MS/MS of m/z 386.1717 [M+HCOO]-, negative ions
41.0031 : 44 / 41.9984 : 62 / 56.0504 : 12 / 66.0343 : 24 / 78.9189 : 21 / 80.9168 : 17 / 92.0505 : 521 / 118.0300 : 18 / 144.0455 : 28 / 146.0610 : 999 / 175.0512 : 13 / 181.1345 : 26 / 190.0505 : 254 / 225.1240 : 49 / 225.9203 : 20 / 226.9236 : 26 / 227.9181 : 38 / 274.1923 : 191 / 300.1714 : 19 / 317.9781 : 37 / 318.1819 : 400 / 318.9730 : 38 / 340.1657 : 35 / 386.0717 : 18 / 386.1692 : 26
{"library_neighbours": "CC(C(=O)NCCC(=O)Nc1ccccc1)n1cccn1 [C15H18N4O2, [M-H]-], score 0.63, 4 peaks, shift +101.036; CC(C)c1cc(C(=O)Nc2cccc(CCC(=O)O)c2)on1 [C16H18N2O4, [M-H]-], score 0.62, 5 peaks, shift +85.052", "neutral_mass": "341.1739", "formula": "C19H23N3O3", "precursor_ion": "C20H24N3O5-", "fragments": "225.1240 C11H17N2O3-; 190.0505 C10H8NO3-; 146.0610 C9H8NO-; 92.0505 C6H6N-; 41.9984 CNO-", "diagnostic_ions": "41.9984 = cyanate", "rdbe": "10", "name": "1,2-dimethyl-3-(2-oxo-2-(4-phenylpiperazin-1-yl)ethoxy)pyridin-4(1H)-one", "smiles": "Cc1c(OCC(=O)N2CCN(c3ccccc3)CC2)c(=O)ccn1C", "instrument": "Orbitrap ID-X, MSn scans merged into one pseudo-MS2", "collision_energy": "merged NCE 20/30/40/60"}
